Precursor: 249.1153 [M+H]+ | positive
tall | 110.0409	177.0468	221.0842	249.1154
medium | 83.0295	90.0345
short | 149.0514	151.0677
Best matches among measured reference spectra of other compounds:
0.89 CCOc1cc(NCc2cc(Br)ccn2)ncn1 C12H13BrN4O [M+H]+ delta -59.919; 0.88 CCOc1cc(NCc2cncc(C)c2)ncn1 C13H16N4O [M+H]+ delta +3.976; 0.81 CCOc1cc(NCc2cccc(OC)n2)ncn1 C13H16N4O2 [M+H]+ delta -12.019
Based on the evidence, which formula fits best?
C12H13FN4O
Exercise: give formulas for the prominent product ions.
221.0842 C10H10FN4O+; 110.0409 C6H5FN+
RDB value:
8
Resolved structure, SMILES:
CCOc1cc(NCc2ncccc2F)ncn1
Instrument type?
Bruker timsTOF Pro 2
Energy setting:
stepped 20/40/60 eV
Collision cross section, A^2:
154.5
